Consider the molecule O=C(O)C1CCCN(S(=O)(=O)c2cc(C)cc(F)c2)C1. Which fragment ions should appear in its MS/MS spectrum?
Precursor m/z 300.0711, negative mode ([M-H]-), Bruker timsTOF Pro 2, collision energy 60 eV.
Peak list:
mz_array <- c(188.0186, 173.0078, 125.0411, 124.0575, 109.0464, 89.0402, 64.9710, 63.9634)
intensity_array <- c(88, 294, 120, 338, 999, 219, 78, 138)
assignment <- c("C7H7FNO2S-", "C7H6FO2S-", NA, NA, "C7H6F-", "C7H5-", "HO2S-", "O2S-")
Ion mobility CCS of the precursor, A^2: 161.6
